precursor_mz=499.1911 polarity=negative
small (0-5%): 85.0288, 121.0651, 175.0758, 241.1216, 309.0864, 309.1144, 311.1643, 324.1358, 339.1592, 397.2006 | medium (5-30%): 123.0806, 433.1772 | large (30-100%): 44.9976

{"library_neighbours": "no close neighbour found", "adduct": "[M+HCOO]-", "formula": "C24H32ClFO5", "fragments": "433.1772 C24H30ClO5-", "rdbe": "8", "class": "Steroids and steroid derivatives / Pregnane steroids", "name": "halcinonide", "smiles": "CC1(C)OC2CC3C4CCC5=CC(=O)CCC5(C)C4(F)C(O)CC3(C)C2(C(=O)CCl)O1", "instrument": "Orbitrap ID-X", "collision_energy": "NCE 60"}
